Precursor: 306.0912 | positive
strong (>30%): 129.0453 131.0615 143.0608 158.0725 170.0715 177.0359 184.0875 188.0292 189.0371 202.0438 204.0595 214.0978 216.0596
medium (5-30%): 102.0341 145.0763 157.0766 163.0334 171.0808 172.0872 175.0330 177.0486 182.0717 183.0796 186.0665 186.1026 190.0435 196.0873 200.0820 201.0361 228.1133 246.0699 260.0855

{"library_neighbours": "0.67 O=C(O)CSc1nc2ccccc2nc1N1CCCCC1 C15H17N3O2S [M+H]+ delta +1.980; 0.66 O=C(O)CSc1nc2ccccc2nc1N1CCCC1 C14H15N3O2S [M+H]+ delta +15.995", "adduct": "[M+H]+", "neutral_mass": "305.0834", "formula": "C14H15N3O3S", "smiles": "C1CN(c2nc3ccccc3nc2SCC(=O)O)CCO1", "name": "2-{[3-(morpholin-4-yl)quinoxalin-2-yl]sulfanyl}acetic acid", "instrument": "Bruker timsTOF Pro 2", "collision_energy": "40 eV", "ccs": "166.6"}
